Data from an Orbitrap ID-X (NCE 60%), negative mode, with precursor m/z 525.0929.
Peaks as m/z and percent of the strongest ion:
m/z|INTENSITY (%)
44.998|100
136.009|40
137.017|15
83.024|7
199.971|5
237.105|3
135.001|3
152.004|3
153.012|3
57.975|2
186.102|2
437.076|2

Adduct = [M+HCOO]-
Formula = C20H24N4O4S3
Smiles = Cc1nc(-c2cc(S(=O)(=O)N3CCC(C(=O)NCCc4cccs4)CC3)c(C)s2)no1
